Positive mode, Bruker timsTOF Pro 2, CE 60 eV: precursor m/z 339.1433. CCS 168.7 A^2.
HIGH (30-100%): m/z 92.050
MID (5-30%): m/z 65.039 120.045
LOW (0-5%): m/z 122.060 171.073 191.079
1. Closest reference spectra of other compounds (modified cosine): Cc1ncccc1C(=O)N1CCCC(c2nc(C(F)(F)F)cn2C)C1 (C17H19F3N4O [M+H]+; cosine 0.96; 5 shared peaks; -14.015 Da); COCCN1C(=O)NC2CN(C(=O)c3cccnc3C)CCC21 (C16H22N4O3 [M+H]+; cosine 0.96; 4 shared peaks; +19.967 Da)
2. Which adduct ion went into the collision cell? [M+H]+
3. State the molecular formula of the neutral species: C16H17F3N4O
4. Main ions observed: 120.045 C7H6NO+; 92.050 C6H6N+; 65.039 C5H5+
5. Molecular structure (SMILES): Cc1ncccc1C(=O)N1CCCC(c2ncc(C(F)(F)F)[nH]2)C1
